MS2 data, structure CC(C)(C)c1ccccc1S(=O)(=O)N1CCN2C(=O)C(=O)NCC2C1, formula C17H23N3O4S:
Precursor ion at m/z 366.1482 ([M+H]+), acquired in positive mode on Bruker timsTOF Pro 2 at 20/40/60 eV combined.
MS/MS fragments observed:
> 30 %	91.0544; 366.1489
5–30 %	99.0554; 105.0703; 111.0555; 142.0981; 170.0930
≤ 5 %	85.0759; 97.0764; 140.0822; 141.0900; 246.1242; 302.1864; 338.1530
